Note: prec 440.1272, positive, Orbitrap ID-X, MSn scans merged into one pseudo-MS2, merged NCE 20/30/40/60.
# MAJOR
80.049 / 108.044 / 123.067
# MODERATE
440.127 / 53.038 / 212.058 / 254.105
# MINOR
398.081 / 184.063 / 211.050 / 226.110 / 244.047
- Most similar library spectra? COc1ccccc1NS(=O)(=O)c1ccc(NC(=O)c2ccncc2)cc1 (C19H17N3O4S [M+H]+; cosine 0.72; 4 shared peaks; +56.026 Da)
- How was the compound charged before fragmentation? [M+H]+
- What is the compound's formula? C22H21N3O5S
- Assigned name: N-(2-methoxyphenyl)-10-oxo-11-propyl-10,11-dihydropyrido[3,2-b][1,4]benzoxazepine-8-sulfonamide
- Predicted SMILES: CCCN1C(=O)c2cc(S(=O)(=O)Nc3ccccc3OC)ccc2Oc2cccnc21
